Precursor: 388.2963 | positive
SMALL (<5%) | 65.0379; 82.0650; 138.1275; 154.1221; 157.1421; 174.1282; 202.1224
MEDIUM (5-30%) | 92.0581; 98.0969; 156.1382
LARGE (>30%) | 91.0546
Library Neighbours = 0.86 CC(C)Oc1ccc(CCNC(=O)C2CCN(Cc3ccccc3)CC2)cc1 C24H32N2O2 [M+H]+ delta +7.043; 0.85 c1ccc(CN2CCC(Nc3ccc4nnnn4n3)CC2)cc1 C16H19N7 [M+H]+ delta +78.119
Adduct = [M+H]+
Neutral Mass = 387.2886
Formula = C23H37N3O2
Fragments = 202.1224 C13H16NO+, 156.1382 C9H18NO+, 98.0969 C6H12N+, 91.0546 C7H7+, 82.0650 C5H8N+
Smiles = CC(O)CN1CCC(CN(C)C(=O)C2CCN(Cc3ccccc3)CC2)CC1
Name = 1-benzyl-N-{[1-(2-hydroxypropyl)piperidin-4-yl]methyl}-N-methylpiperidine-4-carboxamide
Instrument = Bruker timsTOF Pro 2
Collision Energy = 60 eV
Ccs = 197.8
